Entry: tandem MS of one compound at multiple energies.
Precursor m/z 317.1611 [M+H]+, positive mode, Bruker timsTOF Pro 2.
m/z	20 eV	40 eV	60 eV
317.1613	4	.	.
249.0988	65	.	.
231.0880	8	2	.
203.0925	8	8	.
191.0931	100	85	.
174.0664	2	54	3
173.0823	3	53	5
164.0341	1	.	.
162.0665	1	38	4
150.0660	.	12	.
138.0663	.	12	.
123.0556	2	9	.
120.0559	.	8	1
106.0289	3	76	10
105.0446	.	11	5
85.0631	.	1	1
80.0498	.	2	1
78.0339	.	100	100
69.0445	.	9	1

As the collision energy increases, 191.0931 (C9H11N4O+) gives way to 78.0339 (C5H4N+) as the dominant ion.
1. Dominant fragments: 249.0988 C11H13N4O3+, 191.0931 C9H11N4O+, 174.0664 C9H8N3O+, 173.0823 C9H9N4+, 162.0665 C8H8N3O+, 150.0660 C7H8N3O+, 138.0663 C6H8N3O+, 78.0339 C5H4N+
2. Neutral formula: C16H20N4O3
3. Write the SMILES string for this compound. O=C(COC1CCCC1)NCCc1noc(-c2ccccn2)n1
